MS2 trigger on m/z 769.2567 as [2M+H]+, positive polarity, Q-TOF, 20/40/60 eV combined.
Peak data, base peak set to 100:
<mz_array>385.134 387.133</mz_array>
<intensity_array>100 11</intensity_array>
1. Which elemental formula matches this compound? C19H20N4O3S
2. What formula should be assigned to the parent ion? C38H41N8O6S2+
